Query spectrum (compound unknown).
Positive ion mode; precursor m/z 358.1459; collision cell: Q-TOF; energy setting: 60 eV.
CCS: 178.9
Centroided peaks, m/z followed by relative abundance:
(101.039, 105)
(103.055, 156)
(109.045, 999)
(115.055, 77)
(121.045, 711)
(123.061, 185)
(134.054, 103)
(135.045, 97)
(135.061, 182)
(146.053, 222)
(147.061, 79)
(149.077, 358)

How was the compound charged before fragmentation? [M+H]+. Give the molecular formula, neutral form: C20H20FNO4. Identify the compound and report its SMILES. O=C(O)c1cccc(CNC(=O)C2(c3ccc(F)cc3)CCOCC2)c1. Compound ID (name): 3-({[4-(4-fluorophenyl)oxan-4-yl]formamido}methyl)benzoic acid.
